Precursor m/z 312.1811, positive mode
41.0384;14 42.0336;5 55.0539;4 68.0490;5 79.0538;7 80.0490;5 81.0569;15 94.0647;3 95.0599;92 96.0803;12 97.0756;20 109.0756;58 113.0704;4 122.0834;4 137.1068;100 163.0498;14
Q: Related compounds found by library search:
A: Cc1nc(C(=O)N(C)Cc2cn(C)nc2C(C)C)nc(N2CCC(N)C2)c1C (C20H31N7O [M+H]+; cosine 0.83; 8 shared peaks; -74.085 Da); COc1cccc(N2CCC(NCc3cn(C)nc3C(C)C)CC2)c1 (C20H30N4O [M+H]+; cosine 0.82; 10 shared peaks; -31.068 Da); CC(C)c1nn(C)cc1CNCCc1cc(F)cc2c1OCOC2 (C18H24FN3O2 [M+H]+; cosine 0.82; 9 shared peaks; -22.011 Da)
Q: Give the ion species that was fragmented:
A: [M+H]+
Q: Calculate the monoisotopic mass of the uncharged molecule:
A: 311.1746
Q: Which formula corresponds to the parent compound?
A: C17H21N5O
Q: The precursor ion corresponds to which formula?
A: C17H22N5O+
Q: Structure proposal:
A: CCCn1nc(C)cc1CN(C)C(=O)c1cn2ccccc2n1
Q: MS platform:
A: Orbitrap ID-X
Q: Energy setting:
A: 60% (normalized)
